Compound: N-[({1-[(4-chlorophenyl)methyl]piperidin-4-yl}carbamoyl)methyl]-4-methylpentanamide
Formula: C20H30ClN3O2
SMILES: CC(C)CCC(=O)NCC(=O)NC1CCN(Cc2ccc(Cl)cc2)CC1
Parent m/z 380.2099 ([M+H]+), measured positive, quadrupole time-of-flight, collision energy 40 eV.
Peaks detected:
idx;peak_mz;RA (%);Ion
1;125.016;100;C7H6Cl+
2;208.090;35;C12H15ClN+
3;282.138;24;C14H21ClN3O+
4;225.117;3;C12H18ClN2+
5;81.070;2;C6H9+
6;206.074;2;C12H13ClN+
CCS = 197.3
